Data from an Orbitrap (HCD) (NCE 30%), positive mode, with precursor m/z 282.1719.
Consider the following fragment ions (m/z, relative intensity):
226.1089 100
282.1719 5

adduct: [M+H]+
formula: C16H19N5
smiles: Cc1ccc(-c2nn(C(C)(C)C)c3ncnc(N)c23)cc1
